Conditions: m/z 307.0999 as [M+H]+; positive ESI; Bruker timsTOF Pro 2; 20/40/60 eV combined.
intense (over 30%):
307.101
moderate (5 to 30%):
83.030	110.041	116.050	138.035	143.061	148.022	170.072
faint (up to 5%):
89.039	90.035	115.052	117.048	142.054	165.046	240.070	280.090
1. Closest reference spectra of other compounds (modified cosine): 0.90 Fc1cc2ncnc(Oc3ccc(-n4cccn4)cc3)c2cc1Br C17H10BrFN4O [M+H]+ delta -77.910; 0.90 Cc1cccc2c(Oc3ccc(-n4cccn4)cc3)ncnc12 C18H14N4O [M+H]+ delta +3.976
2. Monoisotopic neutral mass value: 306.0917
3. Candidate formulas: C17H11FN4O (+3.1 ppm), C10H21Cl2FN2O3 (+4.2 ppm), C12H11F5N4 (+7.3 ppm), C14H15FN4OS (-8.0 ppm), C8H19FN2O7S (+9.6 ppm); 54 CHNOPSFCl formulas within 10 ppm
4. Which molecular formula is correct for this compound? C17H11FN4O
5. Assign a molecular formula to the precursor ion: C17H12FN4O+
6. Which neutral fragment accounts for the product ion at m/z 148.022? C9H9N3
7. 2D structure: Fc1ccc2ncnc(Oc3ccc(-n4cccn4)cc3)c2c1
